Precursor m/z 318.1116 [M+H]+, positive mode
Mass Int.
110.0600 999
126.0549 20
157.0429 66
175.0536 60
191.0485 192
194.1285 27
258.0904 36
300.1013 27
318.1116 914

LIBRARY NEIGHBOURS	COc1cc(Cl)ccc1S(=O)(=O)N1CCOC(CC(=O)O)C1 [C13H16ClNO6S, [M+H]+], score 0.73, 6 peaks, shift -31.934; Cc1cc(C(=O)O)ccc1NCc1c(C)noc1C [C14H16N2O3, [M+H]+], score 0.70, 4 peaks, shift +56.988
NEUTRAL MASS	317.1045
FORMULA	C12H19N3O5S
FRAGMENTS	258.0904 C10H16N3O3S+, 175.0536 C6H11N2O2S+, 157.0429 C6H9N2OS+, 110.0600 C6H8NO+
NEUTRAL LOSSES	C2H4O2 (acetic acid) to 258.0904
SMILES	CCn1cc(S(=O)(=O)N2CCOC(CC(=O)O)C2)nc1C
INSTRUMENT	Orbitrap ID-X
COLLISION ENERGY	20% (normalized)
